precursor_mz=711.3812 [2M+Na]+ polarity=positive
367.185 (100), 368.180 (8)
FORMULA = C17H24N6O2
PRECURSOR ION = C34H48N12NaO4+
INSTRUMENT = Bruker timsTOF Pro 2
COLLISION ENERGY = stepped 20/40/60 eV
CCS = 253.6
